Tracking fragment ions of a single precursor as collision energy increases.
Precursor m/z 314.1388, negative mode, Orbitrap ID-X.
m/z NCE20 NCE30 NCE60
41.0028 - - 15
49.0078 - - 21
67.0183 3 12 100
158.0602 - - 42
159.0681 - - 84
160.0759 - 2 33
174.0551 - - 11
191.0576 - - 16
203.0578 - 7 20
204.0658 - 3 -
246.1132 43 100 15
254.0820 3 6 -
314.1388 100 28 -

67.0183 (C4H3O-) becomes the base peak at high energy, while 314.1388 (C18H20NO4-) holds that role at low energy.
Question: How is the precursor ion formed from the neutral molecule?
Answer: [M-H]-
Question: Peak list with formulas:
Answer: 246.1132 C14H16NO3-, 203.0578 C11H9NO3-, 191.0576 C10H9NO3-, 174.0551 C10H8NO2-, 160.0759 C10H10NO-, 159.0681 C10H9NO-, 158.0602 C10H8NO-, 67.0183 C4H3O-
Question: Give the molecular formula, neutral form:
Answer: C18H21NO4
Question: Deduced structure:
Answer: CC1=C(C(=O)OC(C)C)C(c2ccco2)C2=C(CCCC2=O)N1
